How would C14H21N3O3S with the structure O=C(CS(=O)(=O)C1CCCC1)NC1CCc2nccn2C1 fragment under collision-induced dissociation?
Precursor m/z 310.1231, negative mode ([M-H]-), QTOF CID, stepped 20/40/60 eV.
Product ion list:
63.964=21 78.987=72 147.049=100 310.124=39
CCS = 174.1
